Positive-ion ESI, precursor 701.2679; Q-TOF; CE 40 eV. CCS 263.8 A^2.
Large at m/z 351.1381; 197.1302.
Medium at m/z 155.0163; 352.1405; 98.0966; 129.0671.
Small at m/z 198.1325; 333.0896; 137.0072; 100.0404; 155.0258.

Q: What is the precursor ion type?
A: [2M+H]+
Q: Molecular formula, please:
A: C17H22N2O4S
Q: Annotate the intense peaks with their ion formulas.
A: 155.0163 C7H7O2S+, 129.0671 C5H9N2O2+, 98.0966 C6H12N+
Q: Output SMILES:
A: O=C(O)CC(NC(=O)C1CC(=O)N(C2CCCC2)C1)c1cccs1
Q: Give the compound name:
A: 3-[(1-cyclopentyl-5-oxopyrrolidin-3-yl)formamido]-3-(thiophen-2-yl)propanoic acid
